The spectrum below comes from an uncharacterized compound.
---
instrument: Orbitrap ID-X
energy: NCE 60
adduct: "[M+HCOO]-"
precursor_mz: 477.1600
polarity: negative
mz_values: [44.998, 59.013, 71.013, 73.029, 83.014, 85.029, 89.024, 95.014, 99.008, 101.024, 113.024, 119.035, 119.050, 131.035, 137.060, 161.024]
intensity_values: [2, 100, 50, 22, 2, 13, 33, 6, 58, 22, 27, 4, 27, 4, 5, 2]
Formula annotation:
C19H28O11
Identity:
Darendoside A
Proposed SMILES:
OCC1OC(OCCc2ccc(O)cc2)C(OC2OCC(O)(CO)C2O)C(O)C1O
Dominant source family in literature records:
Lamiaceae
